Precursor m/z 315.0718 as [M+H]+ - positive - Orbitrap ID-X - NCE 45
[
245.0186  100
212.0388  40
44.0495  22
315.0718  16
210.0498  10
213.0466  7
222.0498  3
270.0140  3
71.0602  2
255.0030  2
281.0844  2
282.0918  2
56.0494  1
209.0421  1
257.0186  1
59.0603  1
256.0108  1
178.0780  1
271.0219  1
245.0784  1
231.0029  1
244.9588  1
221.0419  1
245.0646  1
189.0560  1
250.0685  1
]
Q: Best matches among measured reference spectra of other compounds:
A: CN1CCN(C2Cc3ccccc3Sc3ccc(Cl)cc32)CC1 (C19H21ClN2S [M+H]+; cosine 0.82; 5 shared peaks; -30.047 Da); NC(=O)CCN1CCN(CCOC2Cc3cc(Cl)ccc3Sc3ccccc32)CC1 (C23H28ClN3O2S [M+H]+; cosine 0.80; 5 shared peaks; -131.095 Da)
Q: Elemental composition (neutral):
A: C17H15ClN2S
Q: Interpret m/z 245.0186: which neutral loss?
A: C3H6N2
Q: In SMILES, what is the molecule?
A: Clc1ccc2c(c1)C(C1=NCCN1)c1ccccc1CS2
